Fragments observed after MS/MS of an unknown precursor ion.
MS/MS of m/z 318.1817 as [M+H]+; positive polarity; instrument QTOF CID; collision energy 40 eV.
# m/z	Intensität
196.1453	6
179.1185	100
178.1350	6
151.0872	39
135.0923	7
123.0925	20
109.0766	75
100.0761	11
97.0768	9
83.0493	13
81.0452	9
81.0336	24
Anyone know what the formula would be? C17H23N3O3
Canonical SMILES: CCn1cc(C2OCCCC2NC(=O)CCc2ccco2)cn1
